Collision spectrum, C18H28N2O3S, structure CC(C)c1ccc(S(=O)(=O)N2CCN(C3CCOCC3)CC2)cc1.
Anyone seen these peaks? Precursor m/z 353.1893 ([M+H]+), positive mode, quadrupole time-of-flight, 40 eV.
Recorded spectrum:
353.190 | 16 [C18H29N2O3S+]
281.132 | 100 [C14H21N2O2S+]
269.132 | 56 [C13H21N2O2S+]
183.048 | 11 [C9H11O2S+]
128.108 | 49 [C7H14NO+]
126.092 | 12 [C7H12NO+]
125.108 | 20 [C7H13N2+]
119.087 | 11 [C9H11+]
114.092 | 67 [C6H12NO+]
97.077 | 35 [C5H9N2+]
85.078 | 37 [C4H9N2+]
84.082 | 10 [C5H10N+]
Ion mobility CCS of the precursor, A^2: 188.3
